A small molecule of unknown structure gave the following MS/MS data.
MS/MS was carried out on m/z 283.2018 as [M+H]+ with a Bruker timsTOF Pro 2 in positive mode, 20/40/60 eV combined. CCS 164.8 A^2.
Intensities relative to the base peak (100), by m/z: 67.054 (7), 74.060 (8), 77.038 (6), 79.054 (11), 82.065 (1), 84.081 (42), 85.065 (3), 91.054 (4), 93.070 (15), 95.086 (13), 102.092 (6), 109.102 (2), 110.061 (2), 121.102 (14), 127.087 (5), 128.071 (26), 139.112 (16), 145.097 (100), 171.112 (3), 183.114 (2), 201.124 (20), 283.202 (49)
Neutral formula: C15H26N2O3. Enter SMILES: O=C(NC1CCOC2(CCCC2)C1)N1CCCC(O)C1.
